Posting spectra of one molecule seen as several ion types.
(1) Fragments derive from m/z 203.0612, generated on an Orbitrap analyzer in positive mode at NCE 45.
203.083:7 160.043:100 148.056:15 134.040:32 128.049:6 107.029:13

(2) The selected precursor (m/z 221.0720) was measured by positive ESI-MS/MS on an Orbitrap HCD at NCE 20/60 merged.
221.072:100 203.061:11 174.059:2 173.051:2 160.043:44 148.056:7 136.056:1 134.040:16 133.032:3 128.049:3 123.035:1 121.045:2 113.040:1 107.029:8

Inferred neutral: 220.0645 from 203.0612 as [M+H-H2O]+, 220.0647 from 221.0720 as [M+H]+
{"formula": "C11H9FN2O2", "fragments": "from the [M+H]+ precursor, 203.061 C11H8FN2O+, 160.043 C9H5FN2+", "smiles": "Cc1cc(C(=O)O)nn1-c1ccc(F)cc1"}
